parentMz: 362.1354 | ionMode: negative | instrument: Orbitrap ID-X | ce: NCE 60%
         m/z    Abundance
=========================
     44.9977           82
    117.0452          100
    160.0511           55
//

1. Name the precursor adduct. [M+HCOO]-
2. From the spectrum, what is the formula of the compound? C16H19N3O4
3. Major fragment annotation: 160.0511 C8H6N3O-; 117.0452 C7H5N2-; 44.9977 CHO2-
